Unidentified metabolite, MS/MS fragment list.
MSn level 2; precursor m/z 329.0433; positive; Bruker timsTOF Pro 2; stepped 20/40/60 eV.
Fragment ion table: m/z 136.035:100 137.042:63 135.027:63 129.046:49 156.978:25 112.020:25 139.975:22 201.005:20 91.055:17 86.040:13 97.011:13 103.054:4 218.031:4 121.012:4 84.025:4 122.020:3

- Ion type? [M+H]+
- What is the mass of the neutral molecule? 328.0352
- Precursor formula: C13H14FN2O3S2+
- Can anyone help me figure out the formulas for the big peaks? 137.042 C8H9S+; 129.046 C5H6FN2O+; 112.020 C5H3FNO+
- Give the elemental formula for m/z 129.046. C5H6FN2O+
- The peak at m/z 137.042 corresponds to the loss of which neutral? C5H5FN2O3S
- Molecular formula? C13H13FN2O3S2
- Degree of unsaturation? 8
- Substructure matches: amide; thiophene; aryl fluoride
- Can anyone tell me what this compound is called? 4-fluoro-N-[(2S,4S)-2-methyl-1,1-dioxo-2H,3H,4H-1lambda6-thieno[2,3-b]thiopyran-4-yl]-1H-pyrrole-2-carboxamide
- Putative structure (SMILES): C1(NC(=O)c2cc(F)c[nH]2)CC(C)S(=O)(=O)c2sccc21
